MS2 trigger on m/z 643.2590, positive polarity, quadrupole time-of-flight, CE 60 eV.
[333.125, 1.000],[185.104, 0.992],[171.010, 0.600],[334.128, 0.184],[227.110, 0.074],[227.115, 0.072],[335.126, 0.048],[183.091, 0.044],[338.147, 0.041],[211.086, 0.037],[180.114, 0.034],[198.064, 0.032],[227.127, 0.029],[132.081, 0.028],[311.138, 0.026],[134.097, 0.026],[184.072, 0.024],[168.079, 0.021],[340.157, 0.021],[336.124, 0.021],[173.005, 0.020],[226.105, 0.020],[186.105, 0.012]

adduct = [2M+Na]+
neutral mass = 310.1351
formula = C15H22N2O3S
fragments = 227.115 C12H16N2NaO+; 185.104 C10H14N2Na+; 171.010 C5H8NaO3S+
name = 1-(1-methyl-2,3,4,5-tetrahydro-1H-1,4-benzodiazepin-4-yl)-2-(propane-2-sulfonyl)ethan-1-one
smiles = c12ccccc1N(C)CCN(C(=O)CS(=O)(=O)C(C)C)C2
